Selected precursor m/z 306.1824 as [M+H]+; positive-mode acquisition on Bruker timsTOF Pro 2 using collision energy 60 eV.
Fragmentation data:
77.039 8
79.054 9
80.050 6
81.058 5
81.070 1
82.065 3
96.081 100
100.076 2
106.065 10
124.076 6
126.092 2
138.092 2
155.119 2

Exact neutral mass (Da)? 305.1739. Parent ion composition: C16H24N3O3+. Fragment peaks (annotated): 124.076 C7H10NO+, 106.065 C7H8N+, 96.081 C6H10N+, 79.054 C6H7+, 77.039 C6H5+. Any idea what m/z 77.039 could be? C6H5+. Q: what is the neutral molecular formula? C16H23N3O3. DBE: 7. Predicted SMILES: C1CC1c1cc[nH]c1C(=O)N1CCCC(O)(CC(=O)NC)C1. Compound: 2-[1-(3-cyclopropyl-1H-pyrrole-2-carbonyl)-3-hydroxypiperidin-3-yl]-N-methylacetamide.
